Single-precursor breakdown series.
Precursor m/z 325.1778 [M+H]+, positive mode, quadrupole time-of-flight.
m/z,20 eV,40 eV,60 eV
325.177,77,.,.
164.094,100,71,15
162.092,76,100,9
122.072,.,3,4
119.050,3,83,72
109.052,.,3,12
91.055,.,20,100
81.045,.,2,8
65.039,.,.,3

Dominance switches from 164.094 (C7H10N5+) to 91.055 (C7H7+) across the collision energy range.
Q: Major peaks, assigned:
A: 164.094 C7H10N5+, 162.092 C10H12NO+, 119.050 C8H7O+, 91.055 C7H7+
Q: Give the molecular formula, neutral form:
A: C17H20N6O
Q: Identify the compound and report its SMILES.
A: Cc1cccc(C(=O)NCCNc2c(C)c(C)nc3ncnn23)c1
Q: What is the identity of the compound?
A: N-[2-({5,6-dimethyl-[1,2,4]triazolo[1,5-a]pyrimidin-7-yl}amino)ethyl]-3-methylbenzamide
